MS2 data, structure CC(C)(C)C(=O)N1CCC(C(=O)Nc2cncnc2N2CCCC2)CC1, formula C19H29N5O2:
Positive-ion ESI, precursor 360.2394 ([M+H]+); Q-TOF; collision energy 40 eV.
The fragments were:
<peaks>
84.0809 : 7.5 <C5H10N+>
112.0761 : 23.3 <C6H10NO+>
163.0983 : 3.1 <C8H11N4+>
165.1140 : 100.0 <C8H13N4+>
258.1719 : 2.4 <C14H20N5+>
274.1675 : 4.5 <C14H20N5O+>
276.1829 : 84.1 <C14H22N5O+>
360.2407 : 27.6 <C19H30N5O2+>
</peaks>
